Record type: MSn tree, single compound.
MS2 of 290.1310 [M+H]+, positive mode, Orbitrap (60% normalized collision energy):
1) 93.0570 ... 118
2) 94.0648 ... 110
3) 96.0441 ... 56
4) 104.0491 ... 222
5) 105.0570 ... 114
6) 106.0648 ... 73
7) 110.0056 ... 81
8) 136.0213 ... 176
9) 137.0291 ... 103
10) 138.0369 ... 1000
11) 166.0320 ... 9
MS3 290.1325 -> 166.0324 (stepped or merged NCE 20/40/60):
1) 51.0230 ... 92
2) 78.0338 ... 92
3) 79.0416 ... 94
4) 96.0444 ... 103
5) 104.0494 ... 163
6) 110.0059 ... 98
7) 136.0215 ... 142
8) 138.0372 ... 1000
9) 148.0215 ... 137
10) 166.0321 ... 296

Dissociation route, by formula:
C15H20N3OS+ -(C7H12N2)-> C8H8NOS+
- Deduce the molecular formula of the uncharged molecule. C15H19N3OS
- SMILES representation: C1CC(C)(C#N)CCN1C(=O)c1ncccc1SCC
